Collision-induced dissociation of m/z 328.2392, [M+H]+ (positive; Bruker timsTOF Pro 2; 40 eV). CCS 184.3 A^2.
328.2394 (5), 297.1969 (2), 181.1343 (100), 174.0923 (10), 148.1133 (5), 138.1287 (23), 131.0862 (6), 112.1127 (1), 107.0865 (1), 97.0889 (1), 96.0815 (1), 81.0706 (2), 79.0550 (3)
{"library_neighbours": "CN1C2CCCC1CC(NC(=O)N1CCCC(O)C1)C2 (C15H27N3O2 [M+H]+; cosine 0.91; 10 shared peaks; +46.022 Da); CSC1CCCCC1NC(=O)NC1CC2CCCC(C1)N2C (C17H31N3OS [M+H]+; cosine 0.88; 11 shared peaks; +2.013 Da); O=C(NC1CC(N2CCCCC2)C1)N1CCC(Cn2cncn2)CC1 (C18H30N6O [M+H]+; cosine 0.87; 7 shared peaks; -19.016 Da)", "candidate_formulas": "C17H30FN3O2 (-0.9 ppm), C20H29N3O (+2.6 ppm), C19H34ClNO (-3.0 ppm), C17H33N3OS (-7.7 ppm); 11 CHNOPSFCl formulas within 10 ppm", "formula": "C20H29N3O", "rdbe": "8", "groups": "tertiary amine; urea; benzene ring; piperidine", "smiles": "CN1C2CCCC1CC(NC(=O)N1CCc3ccccc3CC1)C2", "name": "N-{9-methyl-9-azabicyclo[3.3.1]nonan-3-yl}-2,3,4,5-tetrahydro-1H-3-benzazepine-3-carboxamide"}
